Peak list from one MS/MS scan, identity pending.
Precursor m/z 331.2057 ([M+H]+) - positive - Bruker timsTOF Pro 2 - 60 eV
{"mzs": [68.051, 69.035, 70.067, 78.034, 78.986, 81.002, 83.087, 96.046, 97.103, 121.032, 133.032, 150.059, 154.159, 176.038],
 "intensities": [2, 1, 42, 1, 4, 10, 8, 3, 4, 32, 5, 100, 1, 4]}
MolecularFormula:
C16H30N2O3S
Enter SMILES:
C(C)C1(CC)CCC(NC(=O)N2CCC(S(C)(=O)=O)C2)CC1
